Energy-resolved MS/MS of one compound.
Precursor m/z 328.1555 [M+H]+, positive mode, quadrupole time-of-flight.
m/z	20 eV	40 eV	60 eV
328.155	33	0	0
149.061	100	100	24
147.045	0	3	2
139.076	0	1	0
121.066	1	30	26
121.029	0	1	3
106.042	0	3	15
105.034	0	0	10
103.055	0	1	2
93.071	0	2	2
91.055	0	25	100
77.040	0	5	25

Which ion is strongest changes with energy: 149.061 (C9H9O2+) at the low end, 91.055 (C7H7+) at the high end.
Peak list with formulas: 149.061 C9H9O2+, 121.066 C8H9O+, 106.042 C7H6O+, 105.034 C7H5O+, 91.055 C7H7+, 77.040 C6H5+. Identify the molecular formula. C19H21NO4. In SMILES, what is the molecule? COc1cc(C(=O)N(C)CC2COc3ccccc3O2)ccc1C. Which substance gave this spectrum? N-[(2,3-dihydro-1,4-benzodioxin-2-yl)methyl]-3-methoxy-N,4-dimethylbenzamide.
